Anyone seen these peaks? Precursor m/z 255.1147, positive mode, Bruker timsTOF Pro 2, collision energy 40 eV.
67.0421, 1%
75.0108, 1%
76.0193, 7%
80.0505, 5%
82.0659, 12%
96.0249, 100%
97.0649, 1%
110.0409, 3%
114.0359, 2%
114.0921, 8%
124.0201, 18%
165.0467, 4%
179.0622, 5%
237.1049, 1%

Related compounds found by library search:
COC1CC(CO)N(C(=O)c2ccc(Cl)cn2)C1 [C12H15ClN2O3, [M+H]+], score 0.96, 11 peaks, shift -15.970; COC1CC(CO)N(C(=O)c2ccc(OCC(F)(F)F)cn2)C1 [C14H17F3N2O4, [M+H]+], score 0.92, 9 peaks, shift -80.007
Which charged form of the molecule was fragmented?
[M+H]+
neutral_monoisotopic_mass:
254.1067
Molecular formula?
C12H15FN2O3
Structure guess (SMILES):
O=C(c1ccc(F)cn1)N1CC(OC)CC1CO
